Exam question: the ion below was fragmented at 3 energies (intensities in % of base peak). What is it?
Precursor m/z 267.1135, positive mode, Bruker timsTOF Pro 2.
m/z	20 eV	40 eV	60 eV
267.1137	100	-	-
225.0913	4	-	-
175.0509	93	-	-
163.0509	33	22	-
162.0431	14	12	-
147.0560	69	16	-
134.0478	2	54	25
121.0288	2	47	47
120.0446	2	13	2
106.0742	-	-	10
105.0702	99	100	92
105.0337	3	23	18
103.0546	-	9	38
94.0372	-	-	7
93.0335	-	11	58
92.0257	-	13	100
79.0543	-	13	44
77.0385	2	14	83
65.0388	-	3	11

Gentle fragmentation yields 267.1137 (C16H15N2O2+) as the main ion, while stronger fragmentation makes 92.0257 (C6H4O+) the main ion.
- Precursor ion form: [M+H]+
- Annotate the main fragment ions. 175.0509 C9H7N2O2+; 163.0509 C8H7N2O2+; 162.0431 C8H6N2O2+; 147.0560 C8H7N2O+; 134.0478 C7H6N2O+; 105.0702 C8H9+; 105.0337 C7H5O+; 103.0546 C8H7+
- MolecularFormula: C16H14N2O2
- Can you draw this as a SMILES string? Cc1ccccc1COc1cccc(-c2nnco2)c1
